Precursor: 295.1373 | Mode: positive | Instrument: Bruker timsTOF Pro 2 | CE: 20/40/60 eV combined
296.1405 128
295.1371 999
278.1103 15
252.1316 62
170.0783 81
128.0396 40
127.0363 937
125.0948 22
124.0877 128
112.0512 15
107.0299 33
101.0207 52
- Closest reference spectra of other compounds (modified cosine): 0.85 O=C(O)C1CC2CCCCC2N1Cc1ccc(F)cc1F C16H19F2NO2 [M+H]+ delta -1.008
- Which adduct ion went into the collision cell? [M+H]+
- Neutral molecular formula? C14H16F2N4O
- Which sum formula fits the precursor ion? C14H17F2N4O+
- Exercise: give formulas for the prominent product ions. 252.1316 C13H16F2N3+; 170.0783 C9H10F2N+; 127.0363 C7H5F2+
- Structural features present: tertiary amine, benzene ring, piperidine, aryl fluoride
- Can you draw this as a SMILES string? Nc1nnc(C2CCCN(Cc3c(F)cccc3F)C2)o1
- Molecule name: 5-{1-[(2,6-difluorophenyl)methyl]piperidin-3-yl}-1,3,4-oxadiazol-2-amine
